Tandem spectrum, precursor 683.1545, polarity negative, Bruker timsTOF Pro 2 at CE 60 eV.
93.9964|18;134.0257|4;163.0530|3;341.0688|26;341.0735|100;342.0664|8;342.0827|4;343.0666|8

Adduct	[2M-H]-
Formula	C15H19ClN2O3S
Name	N-{1-[2-(4-chlorophenyl)cyclopropanecarbonyl]pyrrolidin-3-yl}methanesulfonamide
Smiles	C1(c2ccc(Cl)cc2)CC1C(=O)N1CCC(NS(C)(=O)=O)C1
